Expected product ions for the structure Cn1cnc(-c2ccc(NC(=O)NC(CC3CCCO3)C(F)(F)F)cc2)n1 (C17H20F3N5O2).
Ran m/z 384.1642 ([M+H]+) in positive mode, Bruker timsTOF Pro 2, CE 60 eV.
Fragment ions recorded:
<mz_array>201.0777 175.0985 173.0828 160.0508 158.0569 146.0717 145.0401 98.0215</mz_array>
<intensity_array>100.0 15.4 20.8 9.1 10.6 10.2 35.4 58.3</intensity_array>
